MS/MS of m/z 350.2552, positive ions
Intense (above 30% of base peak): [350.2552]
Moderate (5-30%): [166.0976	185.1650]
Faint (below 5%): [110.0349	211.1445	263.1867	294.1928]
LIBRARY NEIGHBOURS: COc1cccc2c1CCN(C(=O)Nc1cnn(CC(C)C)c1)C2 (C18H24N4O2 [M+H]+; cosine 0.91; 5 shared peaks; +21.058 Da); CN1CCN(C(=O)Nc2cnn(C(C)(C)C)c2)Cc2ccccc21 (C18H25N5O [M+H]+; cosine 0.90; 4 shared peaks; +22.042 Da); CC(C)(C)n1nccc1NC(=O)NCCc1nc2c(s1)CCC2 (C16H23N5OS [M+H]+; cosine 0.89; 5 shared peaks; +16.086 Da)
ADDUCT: [M+H]+
CANDIDATE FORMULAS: C18H31N5O2 (+0.4 ppm), C15H32FN5O3 (-2.8 ppm), C17H35NO6 (+4.3 ppm), C17H36ClN3O2 (-4.8 ppm); 7 CHNOPSFCl formulas within 5 ppm
FORMULA: C18H31N5O2
FRAGMENTS: 211.1445 C11H19N2O2+; 185.1650 C10H21N2O+; 166.0976 C8H12N3O+
SMILES: CC(C)(C)n1cc(NC(=O)N2CCCC(CN3CCOCC3)C2)cn1
INSTRUMENT: Orbitrap ID-X
COLLISION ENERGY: 20% (normalized)
